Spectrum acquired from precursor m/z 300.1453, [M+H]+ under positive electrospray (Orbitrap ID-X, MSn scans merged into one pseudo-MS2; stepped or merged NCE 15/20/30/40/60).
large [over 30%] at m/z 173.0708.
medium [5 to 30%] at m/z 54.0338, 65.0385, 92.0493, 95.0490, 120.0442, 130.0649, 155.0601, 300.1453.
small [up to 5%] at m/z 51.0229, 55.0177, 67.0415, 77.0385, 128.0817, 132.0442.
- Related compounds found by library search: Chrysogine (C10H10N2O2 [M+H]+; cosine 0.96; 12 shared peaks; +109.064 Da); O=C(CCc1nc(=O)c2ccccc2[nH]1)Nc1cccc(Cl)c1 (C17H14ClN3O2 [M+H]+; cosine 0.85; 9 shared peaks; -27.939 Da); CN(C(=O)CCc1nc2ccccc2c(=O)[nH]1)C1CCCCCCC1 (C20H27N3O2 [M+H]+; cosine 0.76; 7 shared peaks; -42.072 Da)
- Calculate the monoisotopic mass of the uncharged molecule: 299.1382
- Predicted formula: C15H17N5O2
- Composition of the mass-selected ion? C15H18N5O2+
- Interpreted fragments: 173.0708 C10H9N2O+, 155.0601 C10H7N2+
- Please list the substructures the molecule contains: alcohol; benzene ring; pyrimidine
- Write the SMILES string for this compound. CC(O)Cc1cn(CCc2nc3ccccc3c(=O)[nH]2)nn1
- Identity: 2-{2-[4-(2-hydroxypropyl)-1H-1,2,3-triazol-1-yl]ethyl}-3,4-dihydroquinazolin-4-one
